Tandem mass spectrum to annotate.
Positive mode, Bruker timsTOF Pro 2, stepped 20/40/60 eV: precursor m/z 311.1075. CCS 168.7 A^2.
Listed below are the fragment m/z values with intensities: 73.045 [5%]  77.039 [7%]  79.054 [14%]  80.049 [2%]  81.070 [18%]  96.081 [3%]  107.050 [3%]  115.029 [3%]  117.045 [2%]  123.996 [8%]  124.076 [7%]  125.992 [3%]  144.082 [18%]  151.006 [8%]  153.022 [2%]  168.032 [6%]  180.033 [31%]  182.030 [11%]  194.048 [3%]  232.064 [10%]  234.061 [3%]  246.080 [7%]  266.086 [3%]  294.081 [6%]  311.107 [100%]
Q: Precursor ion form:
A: [M+H]+
Q: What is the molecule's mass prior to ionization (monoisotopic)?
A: 310.0997
Q: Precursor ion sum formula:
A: C14H17ClFN4O+
Q: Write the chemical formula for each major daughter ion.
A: 180.033 C8H7ClN3+; 144.082 C7H11FNO+; 81.070 C6H9+
Q: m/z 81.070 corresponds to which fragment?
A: C6H9+
Q: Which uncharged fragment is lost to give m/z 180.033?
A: C6H10FNO
Q: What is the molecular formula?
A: C14H16ClFN4O
Q: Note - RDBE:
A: 8
Q: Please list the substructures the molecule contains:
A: amide; nitrile; pyridine; piperidine; aryl chloride
Q: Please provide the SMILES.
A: Cc1nc(N2CCC(C(F)C(N)=O)CC2)c(Cl)cc1C#N
